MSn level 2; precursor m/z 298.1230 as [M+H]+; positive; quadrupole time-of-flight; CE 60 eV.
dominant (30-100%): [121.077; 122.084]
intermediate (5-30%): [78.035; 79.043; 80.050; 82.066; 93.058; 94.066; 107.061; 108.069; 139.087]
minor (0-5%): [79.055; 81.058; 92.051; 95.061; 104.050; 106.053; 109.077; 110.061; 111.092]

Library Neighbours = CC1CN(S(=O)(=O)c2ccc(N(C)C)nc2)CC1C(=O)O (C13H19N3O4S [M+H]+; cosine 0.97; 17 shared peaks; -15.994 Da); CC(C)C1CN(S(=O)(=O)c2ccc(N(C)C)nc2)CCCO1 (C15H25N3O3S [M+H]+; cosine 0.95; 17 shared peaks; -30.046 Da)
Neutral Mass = 297.1147
Formula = C13H19N3O3S
Fragments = 122.084 C7H10N2+, 121.077 C7H9N2+, 107.061 C6H7N2+
Rdbe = 6
Smiles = CN(C)c1ccc(S(=O)(=O)N2CC(O)C3(CC3)C2)cn1
